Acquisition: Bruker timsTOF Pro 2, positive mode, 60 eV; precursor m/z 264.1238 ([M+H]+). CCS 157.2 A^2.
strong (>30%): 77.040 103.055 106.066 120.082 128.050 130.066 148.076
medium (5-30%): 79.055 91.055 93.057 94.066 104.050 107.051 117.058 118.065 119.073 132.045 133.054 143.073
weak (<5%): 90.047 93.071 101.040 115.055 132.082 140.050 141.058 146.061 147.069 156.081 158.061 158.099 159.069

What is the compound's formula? C14H17NO4. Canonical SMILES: O=C(O)CCc1cccc(NC(=O)C2CCOC2)c1. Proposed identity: 3-[3-(oxolane-3-amido)phenyl]propanoic acid.
